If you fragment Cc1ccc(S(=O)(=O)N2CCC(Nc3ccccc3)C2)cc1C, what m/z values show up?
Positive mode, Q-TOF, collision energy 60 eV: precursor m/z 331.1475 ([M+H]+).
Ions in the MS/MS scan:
- DOMINANT: 77.039, 79.055, 103.055, 105.070, 118.065, 120.081, 130.066
- INTERMEDIATE: 68.050, 91.055, 92.062, 93.058, 94.065, 104.054, 106.068, 117.058, 132.081, 133.079, 134.084, 161.108
- MINOR: 70.066
Ion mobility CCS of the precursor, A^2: 179.1
